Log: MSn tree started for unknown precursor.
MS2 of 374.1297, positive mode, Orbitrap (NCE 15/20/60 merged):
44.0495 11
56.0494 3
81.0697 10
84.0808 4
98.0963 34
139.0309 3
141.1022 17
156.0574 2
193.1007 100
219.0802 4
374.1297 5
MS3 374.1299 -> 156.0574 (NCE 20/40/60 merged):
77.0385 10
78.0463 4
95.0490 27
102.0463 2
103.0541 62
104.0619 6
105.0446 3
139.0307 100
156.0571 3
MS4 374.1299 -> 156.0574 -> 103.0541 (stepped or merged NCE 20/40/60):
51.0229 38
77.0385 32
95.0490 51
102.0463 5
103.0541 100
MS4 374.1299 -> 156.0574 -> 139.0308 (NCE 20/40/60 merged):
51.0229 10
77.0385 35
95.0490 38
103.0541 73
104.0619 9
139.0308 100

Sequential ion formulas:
C16H25ClN3O3S+ -(C8H14N2O3S)-> C8H11ClN+ -(ClH4N)-> C8H7+
C16H25ClN3O3S+ -(C8H14N2O3S)-> C8H11ClN+ -(H3N)-> C8H8Cl+
Precursor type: [M+H]+. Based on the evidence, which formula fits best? C16H24ClN3O3S. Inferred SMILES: CS(=O)(=O)NCC1CCCCN1C(=O)NCCc1ccc(Cl)cc1.
